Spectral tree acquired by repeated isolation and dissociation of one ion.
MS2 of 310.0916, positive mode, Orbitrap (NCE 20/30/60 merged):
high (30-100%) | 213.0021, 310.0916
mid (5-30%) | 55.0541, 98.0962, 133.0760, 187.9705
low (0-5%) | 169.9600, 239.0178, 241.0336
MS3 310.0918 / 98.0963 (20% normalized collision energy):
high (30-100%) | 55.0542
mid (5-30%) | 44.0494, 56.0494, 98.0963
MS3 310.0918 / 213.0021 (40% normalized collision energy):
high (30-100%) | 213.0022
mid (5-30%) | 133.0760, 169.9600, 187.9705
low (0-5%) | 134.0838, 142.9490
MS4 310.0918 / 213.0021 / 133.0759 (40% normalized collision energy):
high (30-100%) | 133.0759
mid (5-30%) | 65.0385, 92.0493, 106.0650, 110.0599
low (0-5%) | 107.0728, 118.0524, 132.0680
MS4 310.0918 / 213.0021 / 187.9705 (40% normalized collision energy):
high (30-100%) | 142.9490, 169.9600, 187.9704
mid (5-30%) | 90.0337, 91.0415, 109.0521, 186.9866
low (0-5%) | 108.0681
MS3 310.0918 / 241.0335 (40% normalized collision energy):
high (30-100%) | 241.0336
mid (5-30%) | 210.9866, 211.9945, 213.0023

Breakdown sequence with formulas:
C14H21BrN3+, minus C8H9BrN2 gives C6H12N+
C14H21BrN3+, minus C6H11N gives C8H10BrN2+, minus BrH gives C8H9N2+
C14H21BrN3+, minus C4H7N gives C10H14BrN2+
1. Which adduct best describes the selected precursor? [M+H]+
2. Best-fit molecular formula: C14H20BrN3
3. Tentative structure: Cc1nc(N2CCN(CC3CC3)CC2)ccc1Br
